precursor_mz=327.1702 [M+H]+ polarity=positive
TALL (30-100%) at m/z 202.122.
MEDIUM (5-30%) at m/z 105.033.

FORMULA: C19H22N2O3
RDBE: 10
SMILES: COc1cccc(OCC2CCCN(C(=O)c3ccccc3)C2)n1
INSTRUMENT: Orbitrap ID-X
COLLISION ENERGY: NCE 20%
